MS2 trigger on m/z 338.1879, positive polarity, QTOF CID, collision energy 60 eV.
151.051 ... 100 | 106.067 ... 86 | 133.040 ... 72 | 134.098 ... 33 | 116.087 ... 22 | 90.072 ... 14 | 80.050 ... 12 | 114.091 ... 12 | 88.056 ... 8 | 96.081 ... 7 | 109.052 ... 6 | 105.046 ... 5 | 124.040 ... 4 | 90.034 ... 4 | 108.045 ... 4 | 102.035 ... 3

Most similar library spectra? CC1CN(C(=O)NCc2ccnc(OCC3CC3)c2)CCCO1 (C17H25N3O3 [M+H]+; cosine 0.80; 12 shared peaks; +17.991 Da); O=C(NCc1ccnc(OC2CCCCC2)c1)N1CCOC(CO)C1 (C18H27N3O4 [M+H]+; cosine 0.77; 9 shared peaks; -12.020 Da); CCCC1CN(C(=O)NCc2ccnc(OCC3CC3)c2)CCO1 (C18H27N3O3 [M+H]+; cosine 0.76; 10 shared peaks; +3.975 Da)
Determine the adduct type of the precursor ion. [M+H]+
Which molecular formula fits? C17H24FN3O3
Interpreted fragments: 134.098 C6H13FNO+; 133.040 C7H5N2O+; 116.087 C6H11FN+; 106.067 C4H9FNO+; 90.072 C4H9FN+
Inferred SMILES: O=C(NCc1ccnc(OC2CCC2)c1)N1CCCOC(CF)C1
